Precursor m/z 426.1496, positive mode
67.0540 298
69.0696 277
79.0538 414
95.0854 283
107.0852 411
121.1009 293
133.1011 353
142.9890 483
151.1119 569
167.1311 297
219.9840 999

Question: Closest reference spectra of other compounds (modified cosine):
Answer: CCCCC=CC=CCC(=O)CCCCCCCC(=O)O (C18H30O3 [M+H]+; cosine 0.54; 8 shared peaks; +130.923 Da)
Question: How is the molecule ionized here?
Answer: [M+H]+
Question: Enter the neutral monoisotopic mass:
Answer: 425.1428
Question: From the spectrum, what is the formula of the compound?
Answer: C21H28ClNO4S
Question: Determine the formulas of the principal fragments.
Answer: 167.1311 C10H17NO+, 151.1119 C10H15O+, 133.1011 C10H13+, 121.1009 C9H13+, 107.0852 C8H11+, 95.0854 C7H11+, 79.0538 C6H7+, 67.0540 C5H7+
Question: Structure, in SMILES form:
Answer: O=S(=O)(c1cc(Cl)ccc1OCC1CCC1)N1CC2(CCOCC2)C1C1CC1
Question: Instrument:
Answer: Orbitrap ID-X
Question: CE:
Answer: NCE 15/20/60 merged
